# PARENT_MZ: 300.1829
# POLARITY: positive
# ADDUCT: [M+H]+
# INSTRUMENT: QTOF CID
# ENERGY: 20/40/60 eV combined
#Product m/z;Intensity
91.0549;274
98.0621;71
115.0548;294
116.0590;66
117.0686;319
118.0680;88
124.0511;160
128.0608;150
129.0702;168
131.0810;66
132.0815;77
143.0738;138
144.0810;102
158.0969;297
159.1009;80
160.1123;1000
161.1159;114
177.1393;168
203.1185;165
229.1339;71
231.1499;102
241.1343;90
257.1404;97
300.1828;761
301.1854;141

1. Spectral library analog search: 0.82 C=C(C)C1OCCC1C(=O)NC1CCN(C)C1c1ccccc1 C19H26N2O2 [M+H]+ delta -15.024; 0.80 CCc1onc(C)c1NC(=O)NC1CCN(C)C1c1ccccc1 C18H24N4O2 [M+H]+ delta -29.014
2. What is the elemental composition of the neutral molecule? C16H21N5O
3. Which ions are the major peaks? 160.1123 C11H14N+, 158.0969 C11H12N+, 117.0686 C9H9+, 115.0548 C9H7+, 91.0549 C7H7+
4. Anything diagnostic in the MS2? 91.0549 = benzyl/tropylium
5. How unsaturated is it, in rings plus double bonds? 9
6. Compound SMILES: CN1CCC(NC(=O)Cc2cnnn2C)C1c1ccccc1
